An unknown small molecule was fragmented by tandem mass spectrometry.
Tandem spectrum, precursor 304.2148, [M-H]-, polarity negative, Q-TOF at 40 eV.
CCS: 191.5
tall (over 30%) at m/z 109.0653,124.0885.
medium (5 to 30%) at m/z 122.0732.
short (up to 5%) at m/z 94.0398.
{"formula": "C16H27N5O", "smiles": "CCc1cc(NC(=O)NC2CCN(CC3CC3)CC2)n(C)n1", "name": "1-[1-(cyclopropylmethyl)piperidin-4-yl]-3-(3-ethyl-1-methyl-1H-pyrazol-5-yl)urea"}
